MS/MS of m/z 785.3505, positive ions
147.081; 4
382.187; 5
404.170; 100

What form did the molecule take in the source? [2M+Na]+
Identify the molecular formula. C20H23N5O3
State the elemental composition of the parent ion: C40H46N10NaO6+
Main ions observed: 404.170 C20H23N5NaO3+; 147.081 C10H11O+
What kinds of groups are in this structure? amide, benzene ring, morpholine, pyrazole
Canonical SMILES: c1(CCC)ccc(C(=O)N2CCOCC2c2noc(-c3cnn(C)c3)n2)cc1
Which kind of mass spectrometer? Bruker timsTOF Pro 2
Collision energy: 40 eV
CCS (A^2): 288.0
